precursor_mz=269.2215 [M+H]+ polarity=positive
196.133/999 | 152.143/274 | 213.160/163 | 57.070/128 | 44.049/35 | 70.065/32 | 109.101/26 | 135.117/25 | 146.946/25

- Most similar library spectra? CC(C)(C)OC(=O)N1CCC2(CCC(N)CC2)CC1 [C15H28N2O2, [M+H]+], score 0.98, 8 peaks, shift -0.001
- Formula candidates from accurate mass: C8H25FN8O (+2.6 ppm), C15H28N2O2 (-3.2 ppm)
- What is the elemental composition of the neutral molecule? C15H28N2O2
- Annotate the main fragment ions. 213.160 C11H21N2O2+, 196.133 C11H18NO2+, 152.143 C10H18N+, 57.070 C4H9+, 44.049 C2H6N+
- Suggested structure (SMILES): CC(C)(C)OC(=O)N1CCC2(CCCCC2N)CC1
- Instrument: Orbitrap ID-X
- Energy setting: 30% (normalized)
